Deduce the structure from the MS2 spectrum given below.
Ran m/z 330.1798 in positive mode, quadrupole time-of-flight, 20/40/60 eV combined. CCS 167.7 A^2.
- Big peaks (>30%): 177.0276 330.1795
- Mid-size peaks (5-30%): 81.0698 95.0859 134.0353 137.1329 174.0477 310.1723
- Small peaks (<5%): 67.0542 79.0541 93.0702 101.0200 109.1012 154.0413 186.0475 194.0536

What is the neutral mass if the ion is [M+H]+? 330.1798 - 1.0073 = 329.1725 Da.
A 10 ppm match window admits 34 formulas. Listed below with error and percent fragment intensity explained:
C18H26ClF2N +1.0 ppm, 93%
C16H22F3N3O +3.1 ppm, 100%
C19H21F2N3 +6.6 ppm, 93%
Annotation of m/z 134.0353 as C6H4N3O+ requires C16H22F3N3O; C19H21F2N3 cannot supply it.
Note: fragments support C16H22F3N3O best. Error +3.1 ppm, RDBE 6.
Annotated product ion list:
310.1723 C16H22F2N3O+, loss of hydrogen fluoride (FH)
177.0276 C6H4F3N2O+, loss of C10H19N
174.0477 C6H6F2N3O+, loss of C10H17F
137.1329 C10H17+, loss of C6H6F3N3O
134.0353 C6H4N3O+, loss of C10H19F3
95.0859 C7H11+, loss of C9H12F3N3O
81.0698 C6H9+, loss of C10H14F3N3O
This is 1,3,3-trimethyl-6-[1-methyl-5-(trifluoromethyl)-1H-pyrazole-4-carbonyl]-6-azabicyclo[3.2.1]octane (C16H22F3N3O): FC(F)(F)c1c(C(=O)N2CC3(C)CC2CC(C)(C)C3)cnn1C
